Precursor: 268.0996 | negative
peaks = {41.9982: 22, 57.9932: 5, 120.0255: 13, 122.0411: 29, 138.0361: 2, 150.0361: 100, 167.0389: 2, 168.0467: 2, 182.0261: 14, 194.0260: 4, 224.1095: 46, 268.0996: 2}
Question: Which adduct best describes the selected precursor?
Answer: [M-H]-
Question: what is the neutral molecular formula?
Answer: C13H16FNO4
Question: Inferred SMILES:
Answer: CC(C)(C)OC(=O)NC(C(=O)O)c1cccc(F)c1
Question: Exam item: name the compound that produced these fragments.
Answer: boc-(r)-2-amino-2-(3-fluorophenyl)acetic acid
Question: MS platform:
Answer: Orbitrap ID-X
Question: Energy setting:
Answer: NCE 15
